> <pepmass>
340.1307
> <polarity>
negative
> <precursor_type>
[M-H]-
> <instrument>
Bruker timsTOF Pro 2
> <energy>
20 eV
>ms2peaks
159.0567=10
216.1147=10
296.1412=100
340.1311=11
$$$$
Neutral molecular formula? C18H19N3O4
Identify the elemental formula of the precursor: C18H18N3O4-
Interpreted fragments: 296.1412 C17H18N3O2-; 216.1147 C12H14N3O-; 159.0567 C9H7N2O-
RDB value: 11
What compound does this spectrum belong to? 5-({[(4-oxo-3,4-dihydroquinazolin-2-yl)methyl](propan-2-yl)amino}methyl)furan-2-carboxylic acid
SMILES: CC(C)N(Cc1nc2ccccc2c(=O)[nH]1)Cc1ccc(C(=O)O)o1
